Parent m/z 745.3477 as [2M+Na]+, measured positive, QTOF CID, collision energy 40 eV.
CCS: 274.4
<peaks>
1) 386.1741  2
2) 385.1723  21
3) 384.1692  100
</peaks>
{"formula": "C22H23N3O2", "fragments": "384.1692 C22H23N3NaO2+"}
